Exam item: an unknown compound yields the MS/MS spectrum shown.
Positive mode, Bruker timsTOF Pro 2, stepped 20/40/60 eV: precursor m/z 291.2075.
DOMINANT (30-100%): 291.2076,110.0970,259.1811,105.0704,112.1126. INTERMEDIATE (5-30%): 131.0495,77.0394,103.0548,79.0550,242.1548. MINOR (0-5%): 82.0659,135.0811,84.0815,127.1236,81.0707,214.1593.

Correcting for [M+H]+, the parent compound comes out at 291.2075 - 1.0073 = 290.2002 Da.
9 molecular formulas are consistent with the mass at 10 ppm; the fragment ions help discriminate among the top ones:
C17H26N2O2 +2.7 ppm, 91%
C12H27ClN6 +5.7 ppm, 46%
C10H23FN8O +8.1 ppm, 65%
Best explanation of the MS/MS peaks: C17H26N2O2 (+2.7 ppm, RDBE 6).
With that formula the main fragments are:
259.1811 C16H23N2O+, loss of methanol (CH4O)
242.1548 C16H20NO+, loss of CH7NO
131.0495 C9H7O+, loss of C8H20N2O
112.1126 C7H14N+, loss of C10H13NO2
110.0970 C7H12N+, loss of C10H15NO2
105.0704 C8H9+, loss of C9H18N2O2
103.0548 C8H7+, loss of C9H20N2O2
79.0550 C6H7+, loss of C11H20N2O2
77.0394 C6H5+, loss of C11H22N2O2; phenyl
Proposed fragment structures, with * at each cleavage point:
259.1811 *Cc1cccc(CC(=O)NCCC2CCCNC2)c1
131.0495 *Cc1cccc(CC(*)=O)c1
112.1126 *CCC1CCCNC1
110.0970 *CCC1CCCNC1
We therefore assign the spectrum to COCc1cccc(CC(=O)NCCC2CCCNC2)c1, a compound of formula C17H26N2O2.
